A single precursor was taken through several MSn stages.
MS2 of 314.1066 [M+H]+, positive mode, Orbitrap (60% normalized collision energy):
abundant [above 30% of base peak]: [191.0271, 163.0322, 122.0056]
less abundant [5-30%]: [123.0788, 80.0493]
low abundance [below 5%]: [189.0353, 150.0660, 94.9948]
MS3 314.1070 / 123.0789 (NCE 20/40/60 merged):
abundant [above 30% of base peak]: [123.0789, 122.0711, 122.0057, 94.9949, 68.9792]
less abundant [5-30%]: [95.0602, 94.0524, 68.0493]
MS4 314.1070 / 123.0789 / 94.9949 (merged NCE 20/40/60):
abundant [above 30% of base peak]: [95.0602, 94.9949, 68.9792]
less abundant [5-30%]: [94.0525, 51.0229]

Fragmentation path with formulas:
C15H16N5OS+, minus C9H7N2OS gives C6H9N3+
Formula: C15H15N5OS
Smiles: Cc1cc(CNC(=O)c2cc(-c3cccs3)nn2C)ncn1
